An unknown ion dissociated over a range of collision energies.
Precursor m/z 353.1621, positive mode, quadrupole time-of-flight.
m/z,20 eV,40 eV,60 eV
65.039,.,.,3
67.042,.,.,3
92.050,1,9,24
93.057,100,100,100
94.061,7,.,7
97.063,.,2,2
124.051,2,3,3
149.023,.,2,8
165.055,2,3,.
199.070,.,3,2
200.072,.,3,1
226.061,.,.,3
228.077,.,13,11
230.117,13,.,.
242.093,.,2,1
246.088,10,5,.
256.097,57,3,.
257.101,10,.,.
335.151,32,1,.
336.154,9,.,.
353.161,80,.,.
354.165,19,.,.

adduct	[M+H]+
formula	C19H20N4O3
smiles	CCOc1cc(C(=O)Nc2ccn(C)n2)ccc1OCc1ccncc1
